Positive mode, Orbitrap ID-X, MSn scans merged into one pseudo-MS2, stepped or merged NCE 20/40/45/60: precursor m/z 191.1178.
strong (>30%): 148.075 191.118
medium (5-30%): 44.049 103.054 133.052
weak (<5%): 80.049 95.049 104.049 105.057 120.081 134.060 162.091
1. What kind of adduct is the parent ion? [M+H]+
2. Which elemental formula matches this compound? C11H14N2O
3. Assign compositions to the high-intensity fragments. 148.075 C9H10NO+, 133.052 C8H7NO+, 120.081 C8H10N+, 44.049 C2H6N+
4. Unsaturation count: 6
5. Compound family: Cytisine and derivatives
6. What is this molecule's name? Cytisine
7. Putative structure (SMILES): O=c1cccc2n1CC1CNCC2C1
